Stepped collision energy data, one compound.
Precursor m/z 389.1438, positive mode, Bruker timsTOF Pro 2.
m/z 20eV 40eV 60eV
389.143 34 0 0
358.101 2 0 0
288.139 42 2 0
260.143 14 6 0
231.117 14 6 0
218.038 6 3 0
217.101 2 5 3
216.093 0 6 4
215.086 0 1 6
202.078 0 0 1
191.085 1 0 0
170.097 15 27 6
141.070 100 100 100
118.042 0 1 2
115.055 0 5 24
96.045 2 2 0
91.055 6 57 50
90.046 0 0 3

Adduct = [M+H]+
Fragments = 288.139 C20H18NO+, 260.143 C19H18N+, 170.097 C12H12N+, 141.070 C11H9+, 91.055 C7H7+
Formula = C22H20N4OS
Smiles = c1cc(C(=O)N(C)Cc2ccc3ccccc3c2)ccc1CSc1nnc[nH]1
